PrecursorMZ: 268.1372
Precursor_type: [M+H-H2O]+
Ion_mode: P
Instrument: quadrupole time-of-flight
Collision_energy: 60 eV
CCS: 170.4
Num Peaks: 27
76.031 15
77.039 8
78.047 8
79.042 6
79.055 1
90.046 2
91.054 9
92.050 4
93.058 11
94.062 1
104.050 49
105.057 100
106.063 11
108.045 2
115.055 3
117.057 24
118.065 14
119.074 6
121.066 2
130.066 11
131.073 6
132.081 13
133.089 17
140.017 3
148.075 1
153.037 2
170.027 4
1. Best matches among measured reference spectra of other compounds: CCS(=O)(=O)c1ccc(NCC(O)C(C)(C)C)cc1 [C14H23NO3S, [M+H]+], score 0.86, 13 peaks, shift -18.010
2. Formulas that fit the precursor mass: C12H17F2N5O (+1.3 ppm), C14H23NO3S (+2.2 ppm), C12H25F2NS2 (+2.9 ppm), C10H23NO8 (-6.6 ppm); 17 CHNOPSFCl formulas within 10 ppm
3. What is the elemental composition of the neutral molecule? C14H23NO3S
4. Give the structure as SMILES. CCS(=O)(=O)c1ccc(NCC(C)(O)C(C)C)cc1
5. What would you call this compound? 1-{[4-(ethanesulfonyl)phenyl]amino}-2,3-dimethylbutan-2-ol
